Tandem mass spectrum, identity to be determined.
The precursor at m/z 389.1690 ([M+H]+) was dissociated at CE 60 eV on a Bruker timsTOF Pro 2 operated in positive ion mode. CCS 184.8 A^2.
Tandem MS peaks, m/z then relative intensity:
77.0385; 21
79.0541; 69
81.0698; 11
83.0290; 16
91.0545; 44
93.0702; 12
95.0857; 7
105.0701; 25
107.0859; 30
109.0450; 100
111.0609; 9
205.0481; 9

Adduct [M+H]+ -> M = 389.1690 - 1.0073 = 388.1617 Da
Elemental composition C18H23F3N2O4 (+1.9 ppm, RDBE 7), picked from 109 formulas within 10 ppm.
Explained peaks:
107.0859 C8H11+, loss of C10H13F3N2O4
105.0701 C8H9+, loss of C10H15F3N2O4
93.0702 C7H9+, loss of C11H15F3N2O4
91.0545 C7H7+, loss of C11H17F3N2O4; benzyl/tropylium
81.0698 C6H9+, loss of C12H15F3N2O4
79.0541 C6H7+, loss of C12H17F3N2O4
77.0385 C6H5+, loss of C12H19F3N2O4; phenyl
Compound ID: 6-(hydroxymethyl)-N-{[2-methoxy-6-(trifluoromethoxy)phenyl]methyl}-2-azabicyclo[2.2.2]octane-2-carboxamide; molecular formula C18H23F3N2O4; SMILES COc1cccc(OC(F)(F)F)c1CNC(=O)N1CC2CCC1C(CO)C2
